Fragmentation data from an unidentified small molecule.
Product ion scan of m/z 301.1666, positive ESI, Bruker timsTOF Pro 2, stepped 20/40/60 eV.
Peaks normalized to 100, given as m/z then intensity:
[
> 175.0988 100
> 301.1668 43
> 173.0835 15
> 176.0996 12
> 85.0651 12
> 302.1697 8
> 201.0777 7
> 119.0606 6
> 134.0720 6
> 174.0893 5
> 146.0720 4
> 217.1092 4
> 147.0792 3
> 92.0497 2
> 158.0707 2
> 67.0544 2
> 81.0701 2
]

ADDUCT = [M+H]+
FORMULA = C16H20N4O2
SMILES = Cn1cnc(-c2ccc(NC(=O)CC3CCCCO3)cc2)n1
